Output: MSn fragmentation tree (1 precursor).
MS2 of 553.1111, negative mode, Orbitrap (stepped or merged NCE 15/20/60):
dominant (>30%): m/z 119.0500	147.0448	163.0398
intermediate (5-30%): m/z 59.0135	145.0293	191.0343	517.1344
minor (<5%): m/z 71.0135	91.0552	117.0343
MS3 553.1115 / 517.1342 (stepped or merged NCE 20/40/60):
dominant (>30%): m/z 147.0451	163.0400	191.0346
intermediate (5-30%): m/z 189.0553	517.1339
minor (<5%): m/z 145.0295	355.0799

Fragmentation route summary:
C25H26ClO12-, minus ClH gives C25H25O12-
PRECURSOR_TYPE: [M+Cl]-. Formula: C25H26O12. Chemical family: Phenylpropanoids and polyketides > Cinnamic acids and derivatives. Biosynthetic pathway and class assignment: Terpenoids; Monoterpenoids; Iridoids monoterpenoids. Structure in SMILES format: O=C(C=Cc1ccc(O)cc1)OCC1=CC2OC(=O)C3=COC(OC4OC(CO)C(O)C(O)C4O)C1C32. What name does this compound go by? 10-O-Coumaroyl-10-O-deacetylasperuloside.
